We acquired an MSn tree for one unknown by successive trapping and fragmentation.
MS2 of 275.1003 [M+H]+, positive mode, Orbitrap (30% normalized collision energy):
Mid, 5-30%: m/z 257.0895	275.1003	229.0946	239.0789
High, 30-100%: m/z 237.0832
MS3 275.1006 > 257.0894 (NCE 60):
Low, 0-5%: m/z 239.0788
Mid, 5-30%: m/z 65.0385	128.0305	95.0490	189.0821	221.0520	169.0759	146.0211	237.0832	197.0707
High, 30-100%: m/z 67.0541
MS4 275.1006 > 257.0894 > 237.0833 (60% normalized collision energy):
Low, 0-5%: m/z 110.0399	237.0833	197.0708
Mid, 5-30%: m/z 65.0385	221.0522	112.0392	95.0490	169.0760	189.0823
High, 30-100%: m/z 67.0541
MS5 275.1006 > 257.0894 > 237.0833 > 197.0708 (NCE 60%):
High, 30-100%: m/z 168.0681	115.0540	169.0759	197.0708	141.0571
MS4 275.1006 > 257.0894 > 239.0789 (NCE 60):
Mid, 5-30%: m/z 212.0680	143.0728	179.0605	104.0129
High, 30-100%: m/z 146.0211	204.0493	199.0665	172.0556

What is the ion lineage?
C12H14F3N2O2+ -(H2O)-> C12H12F3N2O+ -(FH)-> C12H11F2N2O+ -(F2H2)-> C12H9N2O+
C12H14F3N2O2+ -(H2O)-> C12H12F3N2O+ -(H2O)-> C12H10F3N2+
1. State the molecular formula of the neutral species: C12H13F3N2O2
2. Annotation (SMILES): CC1CN(c2ncccc2C(F)(F)F)CC1C(=O)O
